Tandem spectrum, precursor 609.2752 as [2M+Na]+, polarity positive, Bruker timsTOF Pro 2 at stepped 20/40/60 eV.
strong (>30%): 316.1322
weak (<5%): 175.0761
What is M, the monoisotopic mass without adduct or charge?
293.1427
Molecular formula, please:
C16H20FNO3
Assigned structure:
FC1CC(CO)N(C(=O)c2ccc(OC)c(C3CC3)c2)C1
